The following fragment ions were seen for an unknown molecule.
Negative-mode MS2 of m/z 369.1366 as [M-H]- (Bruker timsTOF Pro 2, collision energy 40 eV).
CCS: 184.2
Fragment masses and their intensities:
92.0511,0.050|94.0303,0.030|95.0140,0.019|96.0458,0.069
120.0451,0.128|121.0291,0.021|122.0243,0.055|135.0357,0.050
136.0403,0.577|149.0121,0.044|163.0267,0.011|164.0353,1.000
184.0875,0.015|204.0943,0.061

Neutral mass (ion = [M-H]-): 369.1366 + 1.0073 = 370.1439 Da.
90 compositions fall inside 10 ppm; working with C19H19FN4O3 (-0.7 ppm; RDBE 12).
Fragment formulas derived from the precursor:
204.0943 C11H11FN3-, loss of C8H7NO3
164.0353 C8H6NO3-, loss of C11H12FN3
136.0403 C7H6NO2-, loss of C12H12FN3O
120.0451 C7H6NO-, loss of C12H12FN3O2
96.0458 C5H6NO-, loss of C14H12FN3O2
Structural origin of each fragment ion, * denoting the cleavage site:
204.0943 *N1CCN(c2ccc(C#N)cc2F)CC1
164.0353 *C(=O)Cn1c(C)cc(O)cc1=O
136.0403 *Cn1c(C)cc(O)cc1=O
120.0451 *Cn1c(C)cc(*)cc1=O
Structure: Cc1cc(O)cc(=O)n1CC(=O)N1CCN(c2ccc(C#N)cc2F)CC1 (C19H19FN4O3).
